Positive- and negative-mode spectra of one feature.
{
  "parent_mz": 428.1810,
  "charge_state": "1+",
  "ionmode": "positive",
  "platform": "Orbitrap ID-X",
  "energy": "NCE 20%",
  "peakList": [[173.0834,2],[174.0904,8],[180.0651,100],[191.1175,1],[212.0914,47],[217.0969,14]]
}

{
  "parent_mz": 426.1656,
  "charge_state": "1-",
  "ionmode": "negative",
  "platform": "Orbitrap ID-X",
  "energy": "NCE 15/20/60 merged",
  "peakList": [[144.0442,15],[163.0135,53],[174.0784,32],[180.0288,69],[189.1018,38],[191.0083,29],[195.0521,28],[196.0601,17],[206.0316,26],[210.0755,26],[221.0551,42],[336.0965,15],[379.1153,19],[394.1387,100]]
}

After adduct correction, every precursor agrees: 427.1737 from 428.1810 as [M+H]+, 427.1729 from 426.1656 as [M-H]-.
Question: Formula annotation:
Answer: C22H25N3O6
Question: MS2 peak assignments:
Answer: from the [M-H]- precursor, 394.1387 C21H20N3O5-, 221.0551 C10H9N2O4-, 210.0755 C10H12NO4-, 195.0521 C9H9NO4-, 189.1018 C11H13N2O-
Question: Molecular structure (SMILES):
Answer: COC(=O)c1cc(OC)c(OC)cc1NC(=O)NCCc1c[nH]c2ccc(OC)cc12
